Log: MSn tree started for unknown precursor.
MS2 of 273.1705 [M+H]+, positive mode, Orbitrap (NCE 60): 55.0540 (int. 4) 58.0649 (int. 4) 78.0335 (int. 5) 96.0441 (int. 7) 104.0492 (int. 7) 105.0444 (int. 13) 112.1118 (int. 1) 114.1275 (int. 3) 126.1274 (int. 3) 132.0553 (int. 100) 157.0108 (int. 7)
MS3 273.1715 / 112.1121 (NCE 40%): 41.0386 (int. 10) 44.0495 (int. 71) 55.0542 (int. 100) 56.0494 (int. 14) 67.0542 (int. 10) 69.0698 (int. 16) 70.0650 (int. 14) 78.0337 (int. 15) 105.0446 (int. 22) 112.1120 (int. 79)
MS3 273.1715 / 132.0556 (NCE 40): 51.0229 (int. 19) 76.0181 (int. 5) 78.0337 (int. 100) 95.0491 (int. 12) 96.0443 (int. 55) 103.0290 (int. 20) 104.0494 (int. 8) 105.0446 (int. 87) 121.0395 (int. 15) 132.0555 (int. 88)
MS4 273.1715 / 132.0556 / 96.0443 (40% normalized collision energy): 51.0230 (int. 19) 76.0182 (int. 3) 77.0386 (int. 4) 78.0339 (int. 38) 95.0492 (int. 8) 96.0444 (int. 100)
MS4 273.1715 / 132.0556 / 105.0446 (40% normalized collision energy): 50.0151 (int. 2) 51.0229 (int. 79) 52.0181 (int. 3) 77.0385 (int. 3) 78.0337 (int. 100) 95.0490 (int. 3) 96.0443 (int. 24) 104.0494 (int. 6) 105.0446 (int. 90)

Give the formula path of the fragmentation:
C15H21N4O+, minus C8H7N3O gives C7H14N+
C15H21N4O+, minus C8H15NO gives C7H6N3+, minus CHN gives C6H5N2+
{"formula": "C15H20N4O", "smiles": "O=C(Cn1ncc2cccnc21)N1CCCCCCC1"}
